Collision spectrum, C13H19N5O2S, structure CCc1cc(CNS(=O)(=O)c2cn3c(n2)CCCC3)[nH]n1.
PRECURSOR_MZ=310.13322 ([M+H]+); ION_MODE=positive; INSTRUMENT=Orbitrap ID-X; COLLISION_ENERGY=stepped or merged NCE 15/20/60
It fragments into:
M/Z	Relative [%]	annotation
55.05415	4	C4H7+
56.04939	2
82.06496	22
94.05241	3	C5H6N2+
109.07592	65	C6H9N2+
121.07594	8	C7H9N2+
127.08649	8
137.07089	17
141.04802	3	C6H9N2S+
202.06454	100	C7H12N3O2S+
203.04862	25
310.13313	71	C13H20N5O2S+
